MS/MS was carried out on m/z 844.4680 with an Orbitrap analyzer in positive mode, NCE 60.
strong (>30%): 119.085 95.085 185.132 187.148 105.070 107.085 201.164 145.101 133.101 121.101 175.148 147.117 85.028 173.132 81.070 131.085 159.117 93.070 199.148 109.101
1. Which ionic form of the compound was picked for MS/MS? [M+NH4]+
2. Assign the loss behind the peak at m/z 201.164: C27H49NO16
3. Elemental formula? C42H66O16
4. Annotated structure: CC1(C)CCC2(C(=O)OC3OC(COC4OC(CO)C(O)C(O)C4O)C(O)C(O)C3O)CCC3(C)C(=CCC4C5(C)CCC(O)C(C)(C(=O)O)C5CCC43C)C2C1O
